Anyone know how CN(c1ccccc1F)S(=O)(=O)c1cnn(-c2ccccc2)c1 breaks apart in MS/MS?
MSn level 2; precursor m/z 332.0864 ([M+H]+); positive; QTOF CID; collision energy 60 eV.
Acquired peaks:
[77.039,34]
[90.047,18]
[91.043,56]
[116.051,13]
[117.058,38]
[124.056,93] (C7H7FN+)
[143.061,100] (C9H7N2+)
[144.068,51] (C9H8N2+)
CCS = 175.2
